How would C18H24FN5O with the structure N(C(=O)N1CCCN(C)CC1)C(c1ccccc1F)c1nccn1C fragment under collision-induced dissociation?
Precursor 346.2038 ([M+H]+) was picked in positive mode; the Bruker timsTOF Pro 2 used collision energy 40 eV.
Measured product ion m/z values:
  115.1235 -- 14
  148.0562 -- 5
  189.0829 -- 100
  232.0887 -- 13
